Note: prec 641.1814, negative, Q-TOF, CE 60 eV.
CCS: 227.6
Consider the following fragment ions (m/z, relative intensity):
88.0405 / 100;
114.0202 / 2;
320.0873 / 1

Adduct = [2M-H]-
Formula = C12H14F3N3O4
Groups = carboxylic acid; urea; pyridine; trifluoromethyl
Smiles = O=C(O)CCNC(=O)NCc1cccnc1OCC(F)(F)F
